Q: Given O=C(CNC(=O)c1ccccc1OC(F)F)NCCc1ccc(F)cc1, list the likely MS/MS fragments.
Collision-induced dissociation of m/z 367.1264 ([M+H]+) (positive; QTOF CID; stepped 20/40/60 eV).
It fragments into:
327.114:54[C18H16FN2O3+] 228.047:313[C10H8F2NO3+] 200.053:179 171.026:999 140.088:220 123.061:302 123.025:331[C7H4FO+] 121.029:50[C7H5O2+] 103.055:77[C8H7+] 95.029:246[C6H4F+]
